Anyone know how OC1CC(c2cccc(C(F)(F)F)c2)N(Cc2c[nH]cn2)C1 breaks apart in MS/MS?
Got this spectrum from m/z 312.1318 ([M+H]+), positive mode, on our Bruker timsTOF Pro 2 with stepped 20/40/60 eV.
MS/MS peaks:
faint [≤ 5 %]: [127.054 [C10H7+], 159.042 [C8H6F3+], 174.072, 194.079]
moderate [5–30 %]: [128.062, 129.070 [C10H9+], 177.051 [C11H7F2+], 197.058 [C11H8F3+]]
intense [> 30 %]: [81.045 [C4H5N2+], 214.084 [C11H11F3N+], 232.095 [C11H13F3NO+], 312.132 [C15H17F3N3O+]]
